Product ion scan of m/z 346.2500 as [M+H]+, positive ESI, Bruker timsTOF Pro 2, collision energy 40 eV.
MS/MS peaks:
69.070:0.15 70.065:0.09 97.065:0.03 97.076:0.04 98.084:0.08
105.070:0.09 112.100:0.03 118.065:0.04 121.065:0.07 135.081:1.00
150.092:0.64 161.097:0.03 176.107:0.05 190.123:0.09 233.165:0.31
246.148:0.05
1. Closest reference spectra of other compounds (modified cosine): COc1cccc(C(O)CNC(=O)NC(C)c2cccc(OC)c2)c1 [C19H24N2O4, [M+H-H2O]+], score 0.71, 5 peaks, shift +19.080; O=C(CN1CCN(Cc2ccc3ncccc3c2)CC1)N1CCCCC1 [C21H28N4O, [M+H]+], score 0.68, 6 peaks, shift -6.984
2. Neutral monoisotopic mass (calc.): 345.2416
3. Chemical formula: C20H31N3O2
4. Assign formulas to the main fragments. 233.165 C14H21N2O+, 190.123 C12H16NO+, 150.092 C9H12NO+, 135.081 C9H11O+, 105.070 C8H9+, 98.084 C5H10N2+, 70.065 C4H8N+, 69.070 C5H9+
5. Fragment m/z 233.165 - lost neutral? C6H11NO
6. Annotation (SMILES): C1(C(=O)NC(CN2CCN(C)CC2)c2ccc(OC)cc2)CCCC1
